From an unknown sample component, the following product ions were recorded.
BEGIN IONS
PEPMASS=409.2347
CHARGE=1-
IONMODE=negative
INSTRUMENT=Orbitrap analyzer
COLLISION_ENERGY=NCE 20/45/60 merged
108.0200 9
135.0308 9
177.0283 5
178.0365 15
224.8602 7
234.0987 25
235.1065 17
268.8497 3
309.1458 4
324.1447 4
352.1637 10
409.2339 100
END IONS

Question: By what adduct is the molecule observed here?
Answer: [M-H]-
Question: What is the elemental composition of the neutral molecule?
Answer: C22H30N6O2
Question: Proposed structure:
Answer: CCCCOc1nc(N)c2c(n1)N(Cc1cccc(CN3CCCC3)c1)CC(=O)N2
Question: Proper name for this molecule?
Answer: Vesatolimod
